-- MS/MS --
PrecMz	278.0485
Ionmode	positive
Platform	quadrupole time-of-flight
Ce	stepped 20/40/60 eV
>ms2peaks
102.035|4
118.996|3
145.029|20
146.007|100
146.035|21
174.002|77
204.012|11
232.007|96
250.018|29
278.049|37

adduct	[M+H]+
neutral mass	277.0409
candidate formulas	C13H11NO4S (+1.2 ppm), C6H17ClN3O3PS (-1.6 ppm), C5H11Cl2F2N7 (-3.2 ppm), C7H16ClNO6S (+9.2 ppm), C6H11F3N3O4P (-9.8 ppm); 37 CHNOPSFCl formulas within 10 ppm
formula	C13H11NO4S
precursor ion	C13H12NO4S+
fragments	250.018 C11H8NO4S+, 232.007 C11H6NO3S+, 204.012 C10H6NO2S+, 174.002 C9H4NOS+, 146.007 C8H4NS+
neutral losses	C2H4 (ethylene) to 250.018, C2H6O (ethanol) to 232.007
rdbe	9
groups	ester; benzene ring; thiazole
smiles	CCOC(=O)c1nc(-c2ccc3c(c2)OCO3)cs1
